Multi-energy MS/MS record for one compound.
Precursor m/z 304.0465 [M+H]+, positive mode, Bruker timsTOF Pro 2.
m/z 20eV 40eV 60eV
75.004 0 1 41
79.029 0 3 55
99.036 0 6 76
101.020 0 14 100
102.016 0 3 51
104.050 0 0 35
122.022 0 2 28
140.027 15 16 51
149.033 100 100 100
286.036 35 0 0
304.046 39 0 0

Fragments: 286.036 C12H8ClF3N3+, 149.033 C5H4F3N2+, 140.027 C7H7ClN+, 104.050 C7H6N+, 99.036 C4H4FN2+, 79.029 C4H3N2+
Formula: C12H9ClF3N3O
Smiles: O=C(Cn1ccc(C(F)(F)F)n1)Nc1cccc(Cl)c1
Name: N-(3-chlorophenyl)-2-[3-(trifluoromethyl)-1H-pyrazol-1-yl]acetamide
